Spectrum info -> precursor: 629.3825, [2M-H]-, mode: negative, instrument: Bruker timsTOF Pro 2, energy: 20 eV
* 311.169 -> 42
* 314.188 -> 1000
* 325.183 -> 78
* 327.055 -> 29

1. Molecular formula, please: C18H25N3O2
2. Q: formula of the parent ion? C36H49N6O4-
